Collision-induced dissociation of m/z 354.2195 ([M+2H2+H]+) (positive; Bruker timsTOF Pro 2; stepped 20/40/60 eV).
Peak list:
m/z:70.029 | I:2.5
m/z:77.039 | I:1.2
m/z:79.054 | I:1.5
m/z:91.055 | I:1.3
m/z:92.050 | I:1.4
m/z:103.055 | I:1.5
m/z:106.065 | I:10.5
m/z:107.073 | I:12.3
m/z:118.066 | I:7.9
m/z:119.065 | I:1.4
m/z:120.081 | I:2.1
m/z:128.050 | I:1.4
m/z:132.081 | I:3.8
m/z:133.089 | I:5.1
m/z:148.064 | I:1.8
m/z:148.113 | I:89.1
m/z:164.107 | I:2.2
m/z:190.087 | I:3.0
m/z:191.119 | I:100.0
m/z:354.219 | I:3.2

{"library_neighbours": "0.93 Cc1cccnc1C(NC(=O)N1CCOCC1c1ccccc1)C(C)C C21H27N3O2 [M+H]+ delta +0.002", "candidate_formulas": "C15H28ClF4NO (+3.9 ppm), C18H27N3O2S (-4.2 ppm), C15H25F6NO (-8.9 ppm); 39 CHNOPSFCl formulas within 10 ppm", "formula": "C18H27N3O2S", "fragments": "191.119 C11H15N2O+, 133.089 C9H11N+, 132.081 C9H10N+, 118.066 C8H8N+, 107.073 C7H9N+, 106.065 C7H8N+", "smiles": "CC(C)Sc1ccc(C(=O)NCCCN2CCCC2C(N)=O)cc1"}
